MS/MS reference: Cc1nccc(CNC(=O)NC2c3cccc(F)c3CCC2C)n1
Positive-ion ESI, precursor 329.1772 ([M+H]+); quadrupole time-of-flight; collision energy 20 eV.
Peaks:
ABUNDANT, above 30% of base peak:
124.087
LESS ABUNDANT, 5-30%:
329.178,167.093,166.085,163.092,150.067
LOW ABUNDANCE, below 5%:
123.079,97.076
Ion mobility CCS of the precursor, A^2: 183.9
